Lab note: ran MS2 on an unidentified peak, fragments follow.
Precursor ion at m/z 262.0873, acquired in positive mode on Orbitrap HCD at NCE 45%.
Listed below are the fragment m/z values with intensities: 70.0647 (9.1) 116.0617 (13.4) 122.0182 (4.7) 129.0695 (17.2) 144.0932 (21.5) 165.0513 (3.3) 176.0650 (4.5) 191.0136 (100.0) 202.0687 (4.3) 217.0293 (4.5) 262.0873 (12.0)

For [M+H]+ the neutral molecule weighs 262.0873 - 1.0073 = 261.0800.
Within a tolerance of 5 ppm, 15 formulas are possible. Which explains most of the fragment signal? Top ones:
C14H12FNO3 -0.4 ppm, 91%
C12H14F3NS +0.5 ppm, 98%
C17H11NO2 +4.0 ppm, 91%
No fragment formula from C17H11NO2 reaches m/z 122.0182, yet C12H14F3NS explains it as C7H6S+.
Fragment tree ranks C12H14F3NS first (+0.5 ppm, RDBE 5).
Here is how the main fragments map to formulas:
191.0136 C8H6F3S+, loss of C4H9N
144.0932 C11H12+, loss of CH3F3NS
129.0695 C10H9+, loss of C2H6F3NS
116.0617 C9H8+, loss of C3H7F3NS
70.0647 C4H8N+, loss of C8H7F3S
Proposed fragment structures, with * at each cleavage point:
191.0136 *C(*)c1ccc(SC(F)(F)F)cc1
70.0647 *CCCNC*
Identified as C1(c2ccc(SC(F)(F)F)cc2)CCCNC1 (molecular formula C12H14F3NS).
Stereo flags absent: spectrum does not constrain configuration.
